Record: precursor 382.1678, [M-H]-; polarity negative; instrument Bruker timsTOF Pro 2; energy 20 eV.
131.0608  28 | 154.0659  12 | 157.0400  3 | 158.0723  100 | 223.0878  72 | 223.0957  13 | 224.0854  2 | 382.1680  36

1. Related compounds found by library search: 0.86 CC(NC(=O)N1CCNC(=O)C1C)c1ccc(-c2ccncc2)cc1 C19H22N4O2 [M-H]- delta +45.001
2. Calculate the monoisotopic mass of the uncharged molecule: 383.1746
3. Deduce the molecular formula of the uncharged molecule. C23H21N5O
4. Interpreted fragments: 223.0878 C14H11N2O-, 158.0723 C9H8N3-, 154.0659 C11H8N-, 131.0608 C8H7N2-
5. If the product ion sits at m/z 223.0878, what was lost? C9H9N3
6. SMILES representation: CC(NC(=O)Nc1cnn(-c2ccccc2)c1)c1ccc(-c2ccncc2)cc1
7. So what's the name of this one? 3-(1-phenyl-1H-pyrazol-4-yl)-1-{1-[4-(pyridin-4-yl)phenyl]ethyl}urea
